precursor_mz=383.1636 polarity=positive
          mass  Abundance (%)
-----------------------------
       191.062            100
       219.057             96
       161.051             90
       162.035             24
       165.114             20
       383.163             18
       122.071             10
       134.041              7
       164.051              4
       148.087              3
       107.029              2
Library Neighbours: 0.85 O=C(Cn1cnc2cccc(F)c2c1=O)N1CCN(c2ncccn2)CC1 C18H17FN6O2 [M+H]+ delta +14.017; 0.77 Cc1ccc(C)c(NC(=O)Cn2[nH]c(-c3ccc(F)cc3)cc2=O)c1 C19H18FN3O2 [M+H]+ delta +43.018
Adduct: [M+H]+
Neutral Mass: 382.1554
Candidate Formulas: C13H25Cl2FN8 (0.0 ppm), C19H19FN6O2 (+2.5 ppm), C14H26N2O10 (-6.3 ppm); 105 CHNOPSFCl formulas within 10 ppm
Formula: C19H19FN6O2
Fragments: 219.057 C11H8FN2O2+; 191.062 C10H8FN2O+; 165.114 C8H13N4+; 162.035 C9H5FNO+; 161.051 C9H6FN2+
Name: 7-fluoro-6-methyl-3-{2-oxo-2-[4-(pyrimidin-2-yl)piperazin-1-yl]ethyl}-3,4-dihydroquinazolin-4-one
Smiles: Cc1cc2c(=O)n(CC(=O)N3CCN(c4ncccn4)CC3)cnc2cc1F
Instrument: Bruker timsTOF Pro 2
Collision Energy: stepped 20/40/60 eV
Ccs: 182.5
